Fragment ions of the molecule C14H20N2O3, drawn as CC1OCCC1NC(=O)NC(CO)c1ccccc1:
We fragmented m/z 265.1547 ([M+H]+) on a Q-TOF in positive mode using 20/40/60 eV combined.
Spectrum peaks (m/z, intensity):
- 265.1572,100 C14H21N2O3+
- 121.0656,97 C8H9O+
- 102.0905,80 C5H12NO+
- 145.0988,65 C6H13N2O2+
- 103.0540,52 C8H7+
- 84.0813,27 C5H10N+
- 104.0575,27 C3H8N2O2+
- 85.0642,24 C5H9O+
CCS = 157.9
